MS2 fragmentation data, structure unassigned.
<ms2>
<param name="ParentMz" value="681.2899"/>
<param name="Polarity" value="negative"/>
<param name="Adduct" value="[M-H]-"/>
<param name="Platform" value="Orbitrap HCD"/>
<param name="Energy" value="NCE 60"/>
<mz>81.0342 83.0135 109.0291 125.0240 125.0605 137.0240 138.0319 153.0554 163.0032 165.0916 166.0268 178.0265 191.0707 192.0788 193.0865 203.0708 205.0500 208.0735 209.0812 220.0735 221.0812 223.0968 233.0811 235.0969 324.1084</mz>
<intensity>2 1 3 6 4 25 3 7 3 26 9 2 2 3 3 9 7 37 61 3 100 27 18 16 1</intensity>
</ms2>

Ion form [M-H]-; neutral M computed as 681.2899 + 1.0073 = 682.2972.
Neutral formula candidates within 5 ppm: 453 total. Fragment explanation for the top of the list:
C27H48Cl2N8O8 -0.1 ppm, 100%
C34H46N6O5S2 +0.1 ppm, 100%
C36H49F3O5S2 -0.3 ppm, 100%
C37H46O12 -2.6 ppm, 100%
Fragment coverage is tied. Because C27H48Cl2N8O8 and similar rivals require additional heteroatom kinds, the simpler C37H46O12 is chosen (-2.6 ppm; RDBE 15).
Breaking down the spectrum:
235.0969 C13H15O4-, loss of C24H30O8
233.0811 C13H13O4-, loss of C24H32O8
223.0968 C12H15O4-, loss of C25H30O8
221.0812 C12H13O4-, loss of C25H32O8
209.0812 C11H13O4-, loss of C26H32O8
208.0735 C11H12O4-, loss of C26H33O8
165.0916 C10H13O2-, loss of C27H32O10
Thus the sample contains Agrimol B (C37H46O12), drawn as CCCC(=O)c1c(O)c(Cc2c(O)c(Cc3c(O)c(C)c(OC)c(C(=O)CCC)c3O)c(O)c(C(=O)C(C)CC)c2O)c(O)c(C)c1OC.
Compound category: Linear diarylheptanoids
